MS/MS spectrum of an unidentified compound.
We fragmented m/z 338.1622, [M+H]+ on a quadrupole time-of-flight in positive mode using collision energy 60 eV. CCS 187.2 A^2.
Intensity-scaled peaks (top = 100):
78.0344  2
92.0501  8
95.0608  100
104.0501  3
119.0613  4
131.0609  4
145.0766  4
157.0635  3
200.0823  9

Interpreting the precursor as [M+H]+ gives M = 338.1622 - 1.0073, i.e. 337.1549 Da.
Candidates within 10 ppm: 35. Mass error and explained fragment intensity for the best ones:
C15H20FN5O3 -0.3 ppm, 100%
C16H24N3O3P -1.8 ppm, 100%
C18H19N5O2 +3.1 ppm, 100%
C13H20ClN9 +5.6 ppm, 100%
C13H17F2N9 -7.6 ppm, 100%
C13H20ClN9 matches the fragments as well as C18H19N5O2; still, the formula is C18H19N5O2 (+3.1 ppm, RDBE 12).
My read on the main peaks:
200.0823 C11H10N3O+, loss of C7H10N2O
119.0613 C7H7N2+, loss of C11H13N3O2
104.0501 C7H6N+, loss of C11H14N4O2
95.0608 C5H7N2+, loss of C13H13N3O2
92.0501 C6H6N+, loss of C12H14N4O2
Result: 6-(3,5-dimethyl-1H-pyrazol-1-yl)-N-(3-methoxy-6-methylpyridin-2-yl)pyridine-3-carboxamide | C18H19N5O2 | Cc1cc(C)nn1-c1ccc(C(=O)Nc2nc(C)ccc2OC)cn1
